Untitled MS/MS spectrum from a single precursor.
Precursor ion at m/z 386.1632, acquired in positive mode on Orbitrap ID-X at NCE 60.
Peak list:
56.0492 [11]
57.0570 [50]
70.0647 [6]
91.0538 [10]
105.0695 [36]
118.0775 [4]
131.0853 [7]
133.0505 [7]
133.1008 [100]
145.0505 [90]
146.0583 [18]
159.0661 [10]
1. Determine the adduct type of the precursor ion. [M+H]+
2. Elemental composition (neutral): C19H23N5O2S
3. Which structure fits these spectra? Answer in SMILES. N1(c2nccnc2C#N)CC(N(C)S(=O)(=O)c2c(C)c(C)cc(C)c2C)C1
